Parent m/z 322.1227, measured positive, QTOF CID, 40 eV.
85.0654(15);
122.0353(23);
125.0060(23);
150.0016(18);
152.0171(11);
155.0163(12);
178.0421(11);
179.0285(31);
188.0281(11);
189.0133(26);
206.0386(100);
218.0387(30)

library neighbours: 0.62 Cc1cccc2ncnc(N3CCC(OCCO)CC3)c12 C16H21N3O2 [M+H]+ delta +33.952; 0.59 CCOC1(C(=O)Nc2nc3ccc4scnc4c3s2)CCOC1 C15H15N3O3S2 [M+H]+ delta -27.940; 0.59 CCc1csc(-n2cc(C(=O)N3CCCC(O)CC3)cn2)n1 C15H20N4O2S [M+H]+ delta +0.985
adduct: [M+H]+
candidate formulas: C15H19N3O3S (+2.2 ppm), C14H24ClNO3S (-3.5 ppm), C15H19F4NS (-6.3 ppm); 53 CHNOPSFCl formulas within 10 ppm
formula: C15H19N3O3S
precursor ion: C15H20N3O3S+
smiles: COCc1ccsc1C(=O)Nc1cnn(CC2CCCO2)c1
